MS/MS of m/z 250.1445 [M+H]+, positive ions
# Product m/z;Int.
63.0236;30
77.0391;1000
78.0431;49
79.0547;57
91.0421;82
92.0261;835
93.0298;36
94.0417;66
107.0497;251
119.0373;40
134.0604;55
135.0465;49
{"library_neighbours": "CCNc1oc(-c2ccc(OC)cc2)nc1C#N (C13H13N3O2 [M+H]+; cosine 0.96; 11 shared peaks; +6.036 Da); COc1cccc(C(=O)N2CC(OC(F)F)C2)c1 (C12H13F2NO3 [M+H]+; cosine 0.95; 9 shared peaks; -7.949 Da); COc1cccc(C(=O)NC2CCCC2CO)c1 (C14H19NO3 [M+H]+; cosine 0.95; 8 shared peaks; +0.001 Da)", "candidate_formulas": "C7H19N7OS (+0.2 ppm), C11H20FNO4 (-1.7 ppm), C14H19NO3 (+2.9 ppm), C9H20ClN5O (+6.4 ppm), C8H20N5O2P (+7.1 ppm); 8 CHNOPSFCl formulas within 10 ppm", "formula": "C14H19NO3", "precursor_ion": "C14H20NO3+", "groups": "amide, methoxy, benzene ring", "smiles": "COc1cccc(C(=O)NC2COCC2(C)C)c1", "instrument": "Bruker timsTOF Pro 2", "collision_energy": "60 eV"}
